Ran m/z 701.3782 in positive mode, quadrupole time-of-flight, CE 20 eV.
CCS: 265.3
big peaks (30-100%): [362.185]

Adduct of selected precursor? [2M+Na]+
Determine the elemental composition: C20H25N3O2
Annotate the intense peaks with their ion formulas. 362.185 C20H25N3NaO2+
How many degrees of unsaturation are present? 10
